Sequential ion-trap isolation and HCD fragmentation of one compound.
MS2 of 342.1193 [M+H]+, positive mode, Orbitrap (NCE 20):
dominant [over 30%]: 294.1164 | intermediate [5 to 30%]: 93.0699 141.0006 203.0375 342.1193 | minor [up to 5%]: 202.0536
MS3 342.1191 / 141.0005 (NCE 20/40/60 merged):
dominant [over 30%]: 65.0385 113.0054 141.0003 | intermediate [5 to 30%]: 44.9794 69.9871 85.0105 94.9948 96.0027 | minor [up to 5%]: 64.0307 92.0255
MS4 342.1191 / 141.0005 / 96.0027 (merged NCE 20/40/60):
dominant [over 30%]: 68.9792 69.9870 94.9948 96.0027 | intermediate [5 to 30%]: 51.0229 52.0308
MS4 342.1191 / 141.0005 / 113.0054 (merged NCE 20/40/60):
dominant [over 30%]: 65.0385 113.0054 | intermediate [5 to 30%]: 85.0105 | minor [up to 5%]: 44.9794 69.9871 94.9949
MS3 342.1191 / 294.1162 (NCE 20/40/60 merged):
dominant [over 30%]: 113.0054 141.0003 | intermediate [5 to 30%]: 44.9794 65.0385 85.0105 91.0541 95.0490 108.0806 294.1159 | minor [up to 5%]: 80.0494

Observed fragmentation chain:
C16H24NO3S2+, minus C10H19NOS gives C6H5O2S+, minus CHO2 gives C5H4S+
C16H24NO3S2+, minus C10H19NOS gives C6H5O2S+, minus CO gives C5H5OS+
C16H24NO3S2+, minus CH4S gives C15H20NO3S+
Formula: C16H23NO3S2
Smiles: c1ccc(OCC)c(S(=O)(=O)N2C3CCC2CC(SC)C3)c1
